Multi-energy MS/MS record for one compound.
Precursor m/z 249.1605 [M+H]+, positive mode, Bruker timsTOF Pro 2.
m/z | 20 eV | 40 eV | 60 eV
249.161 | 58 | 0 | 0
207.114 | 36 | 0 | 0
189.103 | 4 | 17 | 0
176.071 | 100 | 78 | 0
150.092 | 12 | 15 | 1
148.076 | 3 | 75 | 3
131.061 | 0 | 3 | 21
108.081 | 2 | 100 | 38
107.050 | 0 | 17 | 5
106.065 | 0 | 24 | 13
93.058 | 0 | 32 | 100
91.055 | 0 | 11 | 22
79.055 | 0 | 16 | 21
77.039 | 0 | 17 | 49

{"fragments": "207.114 C11H15N2O2+; 189.103 C11H13N2O+; 176.071 C10H10NO2+; 150.092 C9H12NO+; 148.076 C9H10NO+; 131.061 C8H7N2+; 108.081 C7H10N+; 106.065 C7H8N+", "formula": "C14H20N2O2", "smiles": "CC(=O)Nc1cc(C(=O)N(C)C(C)C)ccc1C"}
